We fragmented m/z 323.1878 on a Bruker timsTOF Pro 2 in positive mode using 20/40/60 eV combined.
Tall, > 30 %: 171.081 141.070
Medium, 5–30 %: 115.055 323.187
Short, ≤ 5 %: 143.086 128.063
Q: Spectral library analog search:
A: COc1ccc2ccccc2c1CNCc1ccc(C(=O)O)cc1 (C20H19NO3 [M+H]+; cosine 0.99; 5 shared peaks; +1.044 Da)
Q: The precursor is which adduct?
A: [M+H]+
Q: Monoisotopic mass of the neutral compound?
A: 322.1794
Q: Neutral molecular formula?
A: C19H22N4O
Q: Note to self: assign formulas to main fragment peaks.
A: 171.081 C12H11O+; 143.086 C11H11+; 141.070 C11H9+; 115.055 C9H7+
Q: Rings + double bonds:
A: 11
Q: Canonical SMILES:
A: COc1ccc2ccccc2c1CN1CCCC(c2nnc[nH]2)C1
Q: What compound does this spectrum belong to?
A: 1-[(2-methoxynaphthalen-1-yl)methyl]-3-(4H-1,2,4-triazol-3-yl)piperidine
